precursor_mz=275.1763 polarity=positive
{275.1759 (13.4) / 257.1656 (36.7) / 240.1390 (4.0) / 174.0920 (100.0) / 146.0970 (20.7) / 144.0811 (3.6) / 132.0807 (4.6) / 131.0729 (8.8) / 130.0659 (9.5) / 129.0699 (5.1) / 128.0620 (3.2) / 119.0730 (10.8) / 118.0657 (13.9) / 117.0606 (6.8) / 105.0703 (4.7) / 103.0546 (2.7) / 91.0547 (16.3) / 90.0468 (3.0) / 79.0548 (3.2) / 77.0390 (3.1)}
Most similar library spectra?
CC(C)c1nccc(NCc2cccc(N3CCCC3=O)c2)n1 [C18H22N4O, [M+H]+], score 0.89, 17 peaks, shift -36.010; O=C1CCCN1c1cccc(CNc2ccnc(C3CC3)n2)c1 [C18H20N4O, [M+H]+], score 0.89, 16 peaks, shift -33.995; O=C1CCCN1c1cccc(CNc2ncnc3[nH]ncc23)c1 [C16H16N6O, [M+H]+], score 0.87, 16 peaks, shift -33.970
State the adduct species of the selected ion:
[M+H]+
Neutral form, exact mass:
274.1681
State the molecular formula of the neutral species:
C16H22N2O2
Which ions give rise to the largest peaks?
257.1656 C16H21N2O+; 174.0920 C11H12NO+; 146.0970 C10H12N+; 118.0657 C8H8N+; 91.0547 C7H7+
Are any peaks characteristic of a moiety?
91.0547 = benzyl/tropylium
Enter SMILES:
C1CC(O)(CNCc2cccc(N3CCCC3=O)c2)C1
Which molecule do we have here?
1-[3-({[(1-hydroxycyclobutyl)methyl]amino}methyl)phenyl]pyrrolidin-2-one
Instrument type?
Bruker timsTOF Pro 2
Energy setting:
20/40/60 eV combined
Collision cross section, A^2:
166.2
